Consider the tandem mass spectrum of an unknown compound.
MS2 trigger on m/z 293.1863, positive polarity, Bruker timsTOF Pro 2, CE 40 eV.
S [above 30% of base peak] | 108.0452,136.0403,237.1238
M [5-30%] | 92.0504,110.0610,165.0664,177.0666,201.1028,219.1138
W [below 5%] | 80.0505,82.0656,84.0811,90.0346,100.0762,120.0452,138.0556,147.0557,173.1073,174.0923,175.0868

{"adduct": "[M+H]+", "neutral_mass": "292.1787", "precursor_ion": "C16H25N2O3+", "formula": "C16H24N2O3", "smiles": "Cc1cc(C(=O)N2CCC(OC(C)(C)C)CC2)cc(O)n1"}
